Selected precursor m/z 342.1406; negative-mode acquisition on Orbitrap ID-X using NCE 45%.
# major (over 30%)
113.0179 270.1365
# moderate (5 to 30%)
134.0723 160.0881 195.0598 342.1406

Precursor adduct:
[M-H]-
Mass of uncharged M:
343.1467
Ion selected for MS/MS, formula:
C17H20N5OS-
Assign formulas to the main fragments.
195.0598 C9H11N2OS-, 160.0881 C9H10N3-, 134.0723 C7H8N3-, 113.0179 C4H5N2S-
Identify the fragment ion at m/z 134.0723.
C7H8N3-
What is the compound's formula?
C17H21N5OS
Assigned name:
1-{5H,6H,7H-cyclopenta[c]pyridazin-3-yl}-N-(4-methyl-1,3-thiazol-2-yl)piperidine-3-carboxamide
Proposed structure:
Cc1csc(NC(=O)C2CCCN(c3cc4c(nn3)CCC4)C2)n1
